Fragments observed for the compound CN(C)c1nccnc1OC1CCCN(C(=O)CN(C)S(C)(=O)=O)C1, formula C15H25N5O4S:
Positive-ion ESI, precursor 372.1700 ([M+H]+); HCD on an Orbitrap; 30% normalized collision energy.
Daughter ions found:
67.0539 8 C5H7+
84.0804 37 C5H10N+
112.0752 3 C6H10NO+
122.0267 70 C3H8NO2S+
140.0815 18 C6H10N3O+
153.1020 4 C8H13N2O+
154.1098 11
155.1176 7 C8H15N2O+
162.0580 16
167.0483 8 C4H11N2O3S+
179.0484 22 C5H11N2O3S+
190.0530 19 C7H12NO3S+
205.1004 5 C8H17N2O2S+
233.0954 100 C9H17N2O3S+
372.1702 5 C15H26N5O4S+
